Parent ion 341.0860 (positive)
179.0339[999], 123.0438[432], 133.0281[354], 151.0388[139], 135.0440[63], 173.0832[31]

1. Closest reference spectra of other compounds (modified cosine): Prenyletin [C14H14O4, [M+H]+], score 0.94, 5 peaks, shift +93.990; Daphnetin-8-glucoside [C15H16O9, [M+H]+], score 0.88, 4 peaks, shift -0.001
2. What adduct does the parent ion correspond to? [M+H]+
3. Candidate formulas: C15H16O9 (-2.1 ppm), C11H21ClN4O2S2 (-2.1 ppm), C10H10F2N10S (+2.5 ppm); 49 CHNOPSFCl formulas within 5 ppm
4. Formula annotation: C15H16O9
5. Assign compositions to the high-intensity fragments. 179.0339 C9H7O4+, 151.0388 C8H7O3+, 135.0440 C8H7O2+, 133.0281 C8H5O2+
6. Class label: Phenylpropanoids and polyketides / Coumarins and derivatives
7. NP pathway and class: Shikimates and Phenylpropanoids; Coumarins
8. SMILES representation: O=c1ccc2cc(O)c(OC3OC(CO)C(O)C(O)C3O)cc2o1
9. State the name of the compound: Cichoriin
10. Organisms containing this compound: Taraxacum officinale, Cichorium intybus, Fraxinus ornus and others
11. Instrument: Orbitrap ID-X
12. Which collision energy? NCE 60%
